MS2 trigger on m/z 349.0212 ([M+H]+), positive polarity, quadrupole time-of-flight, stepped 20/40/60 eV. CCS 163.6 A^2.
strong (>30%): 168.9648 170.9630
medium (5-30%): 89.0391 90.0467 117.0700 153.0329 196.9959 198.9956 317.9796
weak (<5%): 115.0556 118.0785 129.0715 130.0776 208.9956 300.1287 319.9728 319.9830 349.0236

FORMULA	C12H17BrN2O3S
SMILES	CNS(=O)(=O)CC(=O)NC(C)Cc1ccccc1Br
